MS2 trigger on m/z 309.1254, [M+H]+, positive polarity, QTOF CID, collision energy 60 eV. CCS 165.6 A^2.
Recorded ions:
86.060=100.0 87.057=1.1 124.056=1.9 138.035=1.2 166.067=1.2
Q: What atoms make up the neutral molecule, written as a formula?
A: C15H17FN2O4
Q: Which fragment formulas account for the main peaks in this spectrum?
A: 86.060 C4H8NO+
Q: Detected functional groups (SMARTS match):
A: amide, benzene ring, morpholine, aryl fluoride
Q: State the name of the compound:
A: 1-[2-(6-fluoro-3,4-dihydro-2H-1,4-benzoxazine-4-carbonyl)morpholin-4-yl]ethan-1-one
Q: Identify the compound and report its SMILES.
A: O=C(C1CN(C(C)=O)CCO1)N1CCOc2ccc(F)cc21
